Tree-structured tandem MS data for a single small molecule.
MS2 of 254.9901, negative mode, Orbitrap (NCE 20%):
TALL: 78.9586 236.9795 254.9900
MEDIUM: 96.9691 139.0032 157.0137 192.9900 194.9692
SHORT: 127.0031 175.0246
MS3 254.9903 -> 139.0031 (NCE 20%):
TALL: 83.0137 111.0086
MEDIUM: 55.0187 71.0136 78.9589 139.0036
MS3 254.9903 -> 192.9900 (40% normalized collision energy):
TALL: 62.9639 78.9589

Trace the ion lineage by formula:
C6H8O9P- -(H5O5P)-> C6H3O4-
C6H8O9P- -(CH2O3)-> C5H6O6P-
Precursor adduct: [M-H]-. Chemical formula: C6H9O9P. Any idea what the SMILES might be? O=C1OC(C(O)CO)C(O)=C1OP(=O)(O)O. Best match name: L-Ascorbic acid 2-phosphate.
